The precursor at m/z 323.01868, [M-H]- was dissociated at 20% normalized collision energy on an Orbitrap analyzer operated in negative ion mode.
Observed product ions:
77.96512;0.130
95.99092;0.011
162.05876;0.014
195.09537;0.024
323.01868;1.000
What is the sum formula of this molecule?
C10H16N2O4S3
Name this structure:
dorzolamide
Putative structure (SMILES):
CCNC1CC(C)S(=O)(=O)c2sc(S(N)(=O)=O)cc21
